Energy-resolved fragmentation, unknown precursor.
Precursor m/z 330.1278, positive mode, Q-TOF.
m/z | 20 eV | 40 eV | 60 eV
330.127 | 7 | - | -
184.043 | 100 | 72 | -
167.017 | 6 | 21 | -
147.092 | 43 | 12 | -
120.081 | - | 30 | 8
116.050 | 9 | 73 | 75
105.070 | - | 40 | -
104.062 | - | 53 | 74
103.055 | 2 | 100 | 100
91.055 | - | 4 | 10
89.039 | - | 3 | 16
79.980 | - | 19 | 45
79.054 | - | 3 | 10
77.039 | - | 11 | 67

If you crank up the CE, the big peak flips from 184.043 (C8H10NO2S+) to 103.055 (C8H7+).
- Which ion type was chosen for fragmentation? [M+H]+
- Formula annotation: C17H19N3O2S
- Name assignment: 3-(1-{[(4-cyanophenyl)methyl](methyl)amino}ethyl)benzene-1-sulfonamide
- Elucidated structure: CC(c1cccc(S(N)(=O)=O)c1)N(C)Cc1ccc(C#N)cc1
